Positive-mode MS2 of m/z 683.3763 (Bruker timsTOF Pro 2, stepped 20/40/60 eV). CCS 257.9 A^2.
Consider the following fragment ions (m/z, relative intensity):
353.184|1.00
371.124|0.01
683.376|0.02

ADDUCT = [2M+Na]+
FORMULA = C19H26N2O3
FRAGMENTS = 353.184 C19H26N2NaO3+
